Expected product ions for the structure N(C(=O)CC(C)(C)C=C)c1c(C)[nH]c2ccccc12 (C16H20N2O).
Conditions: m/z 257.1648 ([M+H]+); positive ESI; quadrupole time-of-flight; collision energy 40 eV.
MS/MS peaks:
peak_mz: 69.070 77.039 83.086 103.055 120.081 130.066 132.069 145.077 147.092
relative abundance: 3 2 4 5 3 100 19 32 21
label: [C5H9+] [C6H5+] [C6H11+] - - [C9H8N+] [C8H8N2+] [C9H9N2+] [C9H11N2+]
